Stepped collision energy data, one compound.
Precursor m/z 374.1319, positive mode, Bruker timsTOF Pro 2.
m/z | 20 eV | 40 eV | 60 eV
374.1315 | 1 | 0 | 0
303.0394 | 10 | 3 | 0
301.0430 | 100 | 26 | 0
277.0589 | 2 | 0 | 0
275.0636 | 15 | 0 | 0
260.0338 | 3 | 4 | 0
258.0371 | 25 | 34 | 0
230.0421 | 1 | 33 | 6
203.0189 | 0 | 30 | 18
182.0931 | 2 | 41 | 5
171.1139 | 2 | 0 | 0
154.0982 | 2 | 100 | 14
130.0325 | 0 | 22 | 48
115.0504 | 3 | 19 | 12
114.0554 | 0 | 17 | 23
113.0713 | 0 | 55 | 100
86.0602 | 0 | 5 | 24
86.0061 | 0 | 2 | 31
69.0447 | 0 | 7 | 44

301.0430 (C10H13N4O3S2+) is most intense at low collision energy but is overtaken by 113.0713 (C5H9N2O+) at high collision energy.
{"adduct": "[M+H]+", "fragments": "301.0430 C10H13N4O3S2+, 275.0636 C9H15N4O2S2+, 258.0371 C9H12N3O2S2+, 230.0421 C8H12N3OS2+, 115.0504 C4H7N2O2+, 114.0554 C5H8NO2+, 113.0713 C5H9N2O+, 86.0602 C4H8NO+", "formula": "C14H23N5O3S2", "smiles": "CC(Sc1nnc(N2CCOCC2)s1)C(=O)NC(=O)NC(C)(C)C"}
